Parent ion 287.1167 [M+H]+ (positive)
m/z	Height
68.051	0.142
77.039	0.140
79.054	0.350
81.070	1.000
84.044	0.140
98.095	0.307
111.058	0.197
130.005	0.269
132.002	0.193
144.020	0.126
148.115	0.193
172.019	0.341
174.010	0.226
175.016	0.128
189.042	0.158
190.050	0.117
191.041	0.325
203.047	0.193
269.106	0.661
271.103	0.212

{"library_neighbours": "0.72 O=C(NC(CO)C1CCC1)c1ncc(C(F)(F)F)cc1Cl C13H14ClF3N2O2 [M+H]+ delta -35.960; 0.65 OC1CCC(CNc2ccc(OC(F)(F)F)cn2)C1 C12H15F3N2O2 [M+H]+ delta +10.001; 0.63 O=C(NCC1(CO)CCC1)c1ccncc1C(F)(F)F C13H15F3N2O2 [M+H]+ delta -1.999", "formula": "C13H19ClN2O3", "fragments": "269.106 C13H18ClN2O2+; 189.042 C7H10ClN2O2+; 130.005 C5H5ClNO+; 98.095 C6H12N+; 81.070 C6H9+; 79.054 C6H7+; 77.039 C6H5+; 68.051 C4H6N+", "rdbe": "5", "groups": "amide; alcohol; aryl chloride", "smiles": "Cc1noc(Cl)c1CCC(=O)NCCC1(O)CCC1", "instrument": "Bruker timsTOF Pro 2", "collision_energy": "20/40/60 eV combined", "ccs": "161.0"}
